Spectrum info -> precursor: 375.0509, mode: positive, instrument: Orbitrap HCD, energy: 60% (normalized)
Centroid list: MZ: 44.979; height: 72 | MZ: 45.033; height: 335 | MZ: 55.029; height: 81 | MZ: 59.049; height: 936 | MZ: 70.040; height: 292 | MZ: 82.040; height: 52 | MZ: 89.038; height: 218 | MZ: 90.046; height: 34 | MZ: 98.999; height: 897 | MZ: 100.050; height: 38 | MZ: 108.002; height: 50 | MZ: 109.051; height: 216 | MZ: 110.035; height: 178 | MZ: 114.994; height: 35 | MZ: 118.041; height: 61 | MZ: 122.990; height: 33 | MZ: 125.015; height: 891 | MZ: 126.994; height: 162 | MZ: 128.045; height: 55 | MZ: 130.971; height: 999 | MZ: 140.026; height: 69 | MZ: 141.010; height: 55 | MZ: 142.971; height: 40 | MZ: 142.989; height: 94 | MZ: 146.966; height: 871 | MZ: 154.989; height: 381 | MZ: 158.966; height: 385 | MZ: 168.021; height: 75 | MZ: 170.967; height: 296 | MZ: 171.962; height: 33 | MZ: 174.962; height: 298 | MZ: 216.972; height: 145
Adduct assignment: [M+H]+
Which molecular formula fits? C13H15ClN4O5S
Which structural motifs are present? amide; methoxy; sulfonamide; benzene ring; aryl chloride
Putative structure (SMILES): n1cncn1CC(=O)NS(=O)(=O)c1cc(Cl)ccc1OCCOC
